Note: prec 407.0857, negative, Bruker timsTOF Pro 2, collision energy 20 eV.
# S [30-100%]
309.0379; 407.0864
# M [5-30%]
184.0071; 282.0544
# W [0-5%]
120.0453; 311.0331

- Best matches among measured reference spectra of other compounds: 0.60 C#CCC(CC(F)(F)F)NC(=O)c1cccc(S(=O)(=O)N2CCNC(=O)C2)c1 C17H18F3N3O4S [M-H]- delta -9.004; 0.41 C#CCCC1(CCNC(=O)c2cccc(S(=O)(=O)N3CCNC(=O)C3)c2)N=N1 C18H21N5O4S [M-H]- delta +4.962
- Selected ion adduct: [M-H]-
- Calculate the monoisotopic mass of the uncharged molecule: 408.0926
- Formulas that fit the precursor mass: C17H20N4O4S2 (+0.9 ppm), C18H21N2O5PS (+5.1 ppm), C27H14F2O2 (-7.9 ppm), C17H13ClN10O (-8.0 ppm); 227 CHNOPSFCl formulas within 10 ppm
- Which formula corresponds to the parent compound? C17H20N4O4S2
- Assign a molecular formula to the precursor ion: C17H19N4O4S2-
- Precursor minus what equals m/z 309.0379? C4H6N2O
- Which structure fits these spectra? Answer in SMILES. Cc1nc(CCNC(=O)c2cccc(S(=O)(=O)N3CCNC(=O)C3)c2)cs1
- Can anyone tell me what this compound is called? N-[2-(2-methyl-1,3-thiazol-4-yl)ethyl]-3-[(3-oxopiperazin-1-yl)sulfonyl]benzamide
